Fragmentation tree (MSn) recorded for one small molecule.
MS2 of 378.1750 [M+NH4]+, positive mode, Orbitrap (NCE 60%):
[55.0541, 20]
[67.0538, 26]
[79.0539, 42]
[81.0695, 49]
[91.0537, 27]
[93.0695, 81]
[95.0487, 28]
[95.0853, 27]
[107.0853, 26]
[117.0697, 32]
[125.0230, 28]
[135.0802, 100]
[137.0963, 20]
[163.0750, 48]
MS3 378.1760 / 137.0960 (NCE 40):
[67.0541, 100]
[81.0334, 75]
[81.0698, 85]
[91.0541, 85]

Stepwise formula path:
C16H28NO9+, minus C7H15NO8 gives C9H13O+
Question: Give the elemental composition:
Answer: C16H24O9
Question: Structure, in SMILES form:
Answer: CC1CCC2C(C(=O)O)=COC(OC3OC(CO)C(O)C(O)C3O)C12
Question: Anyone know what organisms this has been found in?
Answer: Argylia radiata, Nepeta cataria, Pedicularis verticillata and others
